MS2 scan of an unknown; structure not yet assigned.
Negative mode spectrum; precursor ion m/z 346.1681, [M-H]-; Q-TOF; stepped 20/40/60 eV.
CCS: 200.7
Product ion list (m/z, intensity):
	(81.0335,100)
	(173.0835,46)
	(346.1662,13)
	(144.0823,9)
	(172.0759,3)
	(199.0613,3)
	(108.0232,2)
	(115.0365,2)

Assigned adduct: [M-H]-. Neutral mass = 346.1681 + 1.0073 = 347.1754 Da.
Mass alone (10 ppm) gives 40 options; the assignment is C20H21N5O, error +2.2 ppm, RDBE 13.
Top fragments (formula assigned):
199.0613 C10H7N4O-, loss of C10H13N
173.0835 C9H9N4-, loss of C11H11NO
172.0759 C11H10NO-, loss of C9H10N4
144.0823 C10H10N-, loss of C10H10N4O
Candidate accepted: O=C(NCc1ccc(C2CC2)cc1)Nc1cnn(Cc2ccccn2)c1, C20H21N5O.
